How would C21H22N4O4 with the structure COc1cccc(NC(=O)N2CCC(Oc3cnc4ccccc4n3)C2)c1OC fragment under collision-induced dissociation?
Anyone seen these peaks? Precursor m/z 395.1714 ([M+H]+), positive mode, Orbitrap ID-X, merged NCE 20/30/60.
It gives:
major at m/z 70.0649 [C4H8N+] 96.0442 [C5H6NO+] 242.0925 [C13H12N3O2+] 249.1236 [C13H17N2O3+].
moderate at m/z 68.0491 [C4H6N+] 147.0550 [C8H7N2O+] 154.0862 [C8H12NO2+] 156.0677 [C10H8N2+] 171.0915 [C11H11N2+] 180.0657 [C9H10NO3+] 199.0865 [C12H11N2O+] 395.1719 [C21H23N4O4+].
